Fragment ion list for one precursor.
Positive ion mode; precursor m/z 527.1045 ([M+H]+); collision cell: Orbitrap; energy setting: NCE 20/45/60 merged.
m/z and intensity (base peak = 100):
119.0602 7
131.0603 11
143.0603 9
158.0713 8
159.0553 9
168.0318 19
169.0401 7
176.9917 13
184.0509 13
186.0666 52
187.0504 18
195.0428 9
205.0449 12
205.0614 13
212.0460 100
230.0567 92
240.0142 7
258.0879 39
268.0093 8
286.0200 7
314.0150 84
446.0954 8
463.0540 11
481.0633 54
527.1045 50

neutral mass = 526.0968
precursor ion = C24H18ClF2N6O4+
fragments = 481.0633 C22H12ClF2N6O3+; 212.0460 C11H6N3O2+; 186.0666 C10H8N3O+
neutral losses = C2H6O (ethanol) to 481.0633
formula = C24H17ClF2N6O4
rdbe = 18
groups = ester; amide; benzene ring; furan; pyrazole; pyrimidine
smiles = CCOC(=O)c1cnn(-c2ccccc2)c1NC(=O)c1cc2nc(-c3ccco3)cc(C(F)(F)Cl)n2n1
name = Mycro3
